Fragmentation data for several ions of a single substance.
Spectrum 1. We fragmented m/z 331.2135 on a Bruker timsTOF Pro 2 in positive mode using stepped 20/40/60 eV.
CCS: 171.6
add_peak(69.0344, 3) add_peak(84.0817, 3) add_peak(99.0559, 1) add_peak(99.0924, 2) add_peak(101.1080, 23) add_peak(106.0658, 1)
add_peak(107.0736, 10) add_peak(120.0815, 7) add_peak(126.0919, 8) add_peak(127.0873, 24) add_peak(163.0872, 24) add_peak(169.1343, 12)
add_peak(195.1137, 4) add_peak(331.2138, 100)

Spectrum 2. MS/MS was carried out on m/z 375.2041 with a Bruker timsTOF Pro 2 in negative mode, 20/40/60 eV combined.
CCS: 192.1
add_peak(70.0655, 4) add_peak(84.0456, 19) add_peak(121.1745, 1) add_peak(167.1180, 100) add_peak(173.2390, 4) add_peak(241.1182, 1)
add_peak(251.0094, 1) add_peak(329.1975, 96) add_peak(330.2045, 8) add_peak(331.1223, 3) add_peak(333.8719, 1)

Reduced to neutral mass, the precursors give 330.2062 from 331.2135 as [M+H]+, 330.2059 from 375.2041 as [M+HCOO]-.
{"formula": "C18H26N4O2", "fragments": "from the [M+HCOO]- precursor, 329.1975 C18H25N4O2-; 167.1180 C9H15N2O-; 84.0456 C4H6NO-; 70.0655 C4H8N-", "smiles": "Cc1ccc(CCNC(=O)N2CCCN(C(=O)C3CC3)CC2)cn1"}
